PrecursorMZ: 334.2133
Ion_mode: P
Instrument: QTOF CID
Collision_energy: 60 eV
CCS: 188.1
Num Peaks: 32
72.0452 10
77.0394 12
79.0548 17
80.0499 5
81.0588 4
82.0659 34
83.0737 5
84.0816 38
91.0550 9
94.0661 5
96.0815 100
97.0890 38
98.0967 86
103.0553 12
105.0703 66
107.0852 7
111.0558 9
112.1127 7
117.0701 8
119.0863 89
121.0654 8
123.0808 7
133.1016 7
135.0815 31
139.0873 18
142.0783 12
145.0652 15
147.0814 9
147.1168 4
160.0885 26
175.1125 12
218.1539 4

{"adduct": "[M+H]+", "formula": "C18H27N3O3", "smiles": "O(c1cc(C)ccc1C)C1CCN(CCC(=O)NC(=O)NC)CC1"}
